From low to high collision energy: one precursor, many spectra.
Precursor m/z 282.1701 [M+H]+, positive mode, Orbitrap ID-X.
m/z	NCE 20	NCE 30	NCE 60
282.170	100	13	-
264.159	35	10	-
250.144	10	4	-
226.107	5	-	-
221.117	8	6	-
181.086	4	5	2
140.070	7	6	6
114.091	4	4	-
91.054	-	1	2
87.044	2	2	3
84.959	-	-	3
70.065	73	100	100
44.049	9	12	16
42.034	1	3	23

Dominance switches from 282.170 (C15H24NO4+) to 70.065 (C4H8N+) across the collision energy range.
- Which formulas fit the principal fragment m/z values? 264.159 C15H22NO3+, 70.065 C4H8N+, 44.049 C2H6N+, 42.034 C2H4N+
- What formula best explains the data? C15H23NO4
- What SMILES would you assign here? COc1cc(OC)c(C2CCN(C)CC2O)c(OC)c1
